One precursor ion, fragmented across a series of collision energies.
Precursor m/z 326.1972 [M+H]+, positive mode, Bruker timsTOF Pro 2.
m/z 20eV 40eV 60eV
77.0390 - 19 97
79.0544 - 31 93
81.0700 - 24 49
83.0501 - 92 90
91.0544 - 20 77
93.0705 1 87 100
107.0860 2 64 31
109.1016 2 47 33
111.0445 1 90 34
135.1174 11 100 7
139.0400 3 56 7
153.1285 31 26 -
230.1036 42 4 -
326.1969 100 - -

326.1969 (C17H28NO5+) dominates at low energy and 93.0705 (C7H9+) at high energy.
Question: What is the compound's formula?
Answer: C17H27NO5
Question: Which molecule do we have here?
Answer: (3R,4S,5R)-3,4,5-trihydroxy-N-{1-oxaspiro[5.5]undecan-4-yl}cyclohex-1-ene-1-carboxamide
Question: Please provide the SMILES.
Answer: O=C(NC1CCOC2(CCCCC2)C1)C1=CC(O)C(O)C(O)C1
